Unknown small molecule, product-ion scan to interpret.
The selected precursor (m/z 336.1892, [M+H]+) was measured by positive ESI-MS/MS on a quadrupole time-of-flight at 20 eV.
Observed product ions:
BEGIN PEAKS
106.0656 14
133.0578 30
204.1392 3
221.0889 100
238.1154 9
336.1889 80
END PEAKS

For [M+H]+ the neutral molecule weighs 336.1892 - 1.0073 = 335.1819.
Accurate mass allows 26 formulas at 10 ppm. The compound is C18H23F2N3O (+3.0 ppm, 8 rings plus double bonds).
How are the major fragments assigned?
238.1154 C12H14F2N3+, loss of C6H10O
221.0889 C12H11F2N2+, loss of C6H13NO
204.1392 C13H18NO+, loss of C5H6F2N2
133.0578 C5H7F2N2+, loss of C13H17NO
106.0656 C7H8N+, loss of C11H16F2N2O
Explained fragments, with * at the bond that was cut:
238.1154 *NC(Cc1nccn1C(F)F)c1ccccc1
221.0889 *C(Cc1nccn1C(F)F)c1ccccc1
204.1392 *C(NC(=O)CCC(C)C)c1ccccc1
133.0578 *Cc1nccn1C(F)F
Best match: N-{2-[1-(difluoromethyl)-1H-imidazol-2-yl]-1-phenylethyl}-4-methylpentanamide (C18H23F2N3O), SMILES FC(F)n1ccnc1CC(NC(=O)CCC(C)C)c1ccccc1
